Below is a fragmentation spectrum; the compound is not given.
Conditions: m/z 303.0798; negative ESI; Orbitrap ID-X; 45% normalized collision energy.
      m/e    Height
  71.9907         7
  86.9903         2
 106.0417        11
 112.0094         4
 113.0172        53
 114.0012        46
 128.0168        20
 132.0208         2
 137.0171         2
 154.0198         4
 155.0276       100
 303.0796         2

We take [M-H]-, so the intact neutral weighs 303.0798 + 1.0073 = 304.0871 Da.
Neutral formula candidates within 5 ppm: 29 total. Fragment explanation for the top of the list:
C9H17N6O2PS -0.2 ppm, 100%
C8H13FN8O2S +1.5 ppm, 100%
C15H16N2O3S -3.6 ppm, 100%
Result: C15H16N2O3S (-3.6 ppm, RDBE 9). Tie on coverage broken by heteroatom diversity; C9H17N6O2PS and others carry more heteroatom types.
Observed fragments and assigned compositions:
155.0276 C6H7N2OS-, loss of C9H8O2
128.0168 C5H6NOS-, loss of C10H9NO2
113.0172 C4H5N2S-, loss of C11H10O3
112.0094 C4H4N2S-, loss of C11H11O3
106.0417 C7H6O-, loss of C8H9N2O2S
Parts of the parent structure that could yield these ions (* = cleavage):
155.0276 *Nc1nc(C)c(C(C)=O)s1
113.0172 *Nc1nc(C)c(*)s1
112.0094 *Nc1nc(C)c(*)s1
106.0417 *c1ccc(OC)cc1
The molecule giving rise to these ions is COc1ccc(CC(=O)Nc2nc(C)c(C(C)=O)s2)cc1 (C15H16N2O3S).
